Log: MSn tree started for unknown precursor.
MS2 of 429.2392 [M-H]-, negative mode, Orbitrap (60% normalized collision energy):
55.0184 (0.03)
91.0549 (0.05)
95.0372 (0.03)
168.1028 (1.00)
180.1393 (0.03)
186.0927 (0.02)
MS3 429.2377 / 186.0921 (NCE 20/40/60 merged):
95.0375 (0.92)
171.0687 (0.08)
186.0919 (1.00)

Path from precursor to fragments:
C24H33N2O5-, minus C12H21NO4 gives C12H12NO-
Formula: C24H34N2O5
Smiles: CCOC(=O)C(CCc1ccccc1)NC(C)C(=O)N1C(C(=O)O)CC2CCCCC21
Name: trandolapril
